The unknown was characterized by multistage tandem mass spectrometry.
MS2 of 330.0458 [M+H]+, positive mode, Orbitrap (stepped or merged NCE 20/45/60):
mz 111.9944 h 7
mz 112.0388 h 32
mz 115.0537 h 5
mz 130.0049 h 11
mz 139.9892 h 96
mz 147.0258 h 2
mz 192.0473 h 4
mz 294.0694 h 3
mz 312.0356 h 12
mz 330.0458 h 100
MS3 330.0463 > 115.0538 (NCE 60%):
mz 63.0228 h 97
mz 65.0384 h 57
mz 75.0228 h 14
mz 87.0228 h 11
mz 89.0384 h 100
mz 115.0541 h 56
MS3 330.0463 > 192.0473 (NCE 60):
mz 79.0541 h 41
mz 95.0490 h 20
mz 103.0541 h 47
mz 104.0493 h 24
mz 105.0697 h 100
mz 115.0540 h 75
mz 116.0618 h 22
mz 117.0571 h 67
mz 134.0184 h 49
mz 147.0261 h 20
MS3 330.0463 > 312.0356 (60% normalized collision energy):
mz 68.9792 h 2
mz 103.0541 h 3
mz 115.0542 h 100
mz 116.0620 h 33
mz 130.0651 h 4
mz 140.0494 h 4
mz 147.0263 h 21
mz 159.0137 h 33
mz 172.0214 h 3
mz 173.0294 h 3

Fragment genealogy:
C16H13ClN3OS+ -(H2O)-> C16H11ClN3S+
{"formula": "C16H12ClN3OS", "smiles": "c1(NC(=O)c2cccnc2Cl)nc(-c2ccccc2)c(C)s1"}
